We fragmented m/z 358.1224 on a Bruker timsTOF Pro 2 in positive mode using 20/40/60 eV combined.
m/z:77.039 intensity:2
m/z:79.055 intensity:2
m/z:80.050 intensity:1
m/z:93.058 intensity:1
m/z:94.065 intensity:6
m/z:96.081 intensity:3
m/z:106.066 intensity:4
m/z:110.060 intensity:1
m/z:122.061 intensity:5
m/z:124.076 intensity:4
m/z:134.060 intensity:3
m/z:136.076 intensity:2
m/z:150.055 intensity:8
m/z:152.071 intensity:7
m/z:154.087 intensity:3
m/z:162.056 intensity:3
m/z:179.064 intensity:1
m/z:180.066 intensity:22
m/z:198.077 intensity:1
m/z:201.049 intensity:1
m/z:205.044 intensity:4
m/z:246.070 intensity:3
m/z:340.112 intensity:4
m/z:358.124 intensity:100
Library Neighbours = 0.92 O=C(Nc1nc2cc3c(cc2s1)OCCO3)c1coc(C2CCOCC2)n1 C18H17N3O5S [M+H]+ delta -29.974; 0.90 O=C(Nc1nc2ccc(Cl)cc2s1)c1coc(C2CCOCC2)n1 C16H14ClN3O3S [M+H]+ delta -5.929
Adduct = [M+H]+
Neutral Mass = 357.1147
Formula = C18H19N3O3S
Fragments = 205.044 C10H9N2OS+, 180.066 C9H10NO3+, 152.071 C8H10NO2+, 150.055 C8H8NO2+, 124.076 C7H10NO+, 122.061 C7H8NO+, 106.066 C7H8N+, 94.065 C6H8N+
Groups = amide, benzene ring, thiazole
Name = N-(4,6-dimethyl-1,3-benzothiazol-2-yl)-2-(oxan-4-yl)-1,3-oxazole-4-carboxamide
Smiles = c1(NC(=O)c2coc(C3CCOCC3)n2)nc2c(C)cc(C)cc2s1
